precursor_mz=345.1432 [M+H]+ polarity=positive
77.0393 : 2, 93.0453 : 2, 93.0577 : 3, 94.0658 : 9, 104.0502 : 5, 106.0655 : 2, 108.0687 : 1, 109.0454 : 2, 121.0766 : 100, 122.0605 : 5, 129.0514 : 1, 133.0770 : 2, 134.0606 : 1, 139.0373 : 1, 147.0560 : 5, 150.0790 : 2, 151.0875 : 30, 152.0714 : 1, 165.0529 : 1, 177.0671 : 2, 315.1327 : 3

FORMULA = C16H19F3N2O3
FRAGMENTS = 315.1327 C15H18F3N2O2+; 122.0605 C7H8NO+; 121.0766 C7H9N2+
NEUTRAL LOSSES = CH2O (formaldehyde) to 315.1327
NAME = rac-N-{5H,7H,8H-pyrano[4,3-b]pyridin-3-yl}-3-[(2R,5S)-5-(trifluoromethyl)oxolan-2-yl]propanamide
SMILES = O=C(CCC1CCC(C(F)(F)F)O1)Nc1cnc2c(c1)COCC2
INSTRUMENT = Bruker timsTOF Pro 2
COLLISION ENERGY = 60 eV
CCS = 173.8
